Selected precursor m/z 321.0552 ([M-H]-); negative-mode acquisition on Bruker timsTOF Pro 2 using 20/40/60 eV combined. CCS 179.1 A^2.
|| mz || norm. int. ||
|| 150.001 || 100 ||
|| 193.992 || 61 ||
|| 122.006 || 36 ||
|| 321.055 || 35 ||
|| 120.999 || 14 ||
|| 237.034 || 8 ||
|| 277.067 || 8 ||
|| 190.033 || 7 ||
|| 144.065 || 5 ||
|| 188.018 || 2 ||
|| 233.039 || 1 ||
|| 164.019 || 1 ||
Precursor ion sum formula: C14H13N2O5S-. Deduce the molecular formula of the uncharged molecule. C14H14N2O5S. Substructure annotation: carboxylic acid, amide, morpholine, thiophene. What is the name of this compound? 2-{4-[5-(thiophen-2-yl)-1,3-oxazole-4-carbonyl]morpholin-2-yl}acetic acid. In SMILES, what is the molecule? o1cnc(C(=O)N2CCOC(CC(=O)O)C2)c1-c1cccs1.
